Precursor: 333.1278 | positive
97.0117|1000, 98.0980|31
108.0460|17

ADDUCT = [M+H]+
FORMULA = C17H20N2O3S
FRAGMENTS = 98.0980 C6H12N+, 97.0117 C5H5S+
SMILES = CC1(C(=O)O)CCCN(C(=O)c2cccn2Cc2cccs2)C1
NAME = 3-methyl-1-{1-[(thiophen-2-yl)methyl]-1H-pyrrole-2-carbonyl}piperidine-3-carboxylic acid
INSTRUMENT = Bruker timsTOF Pro 2
COLLISION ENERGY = 60 eV
CCS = 167.5
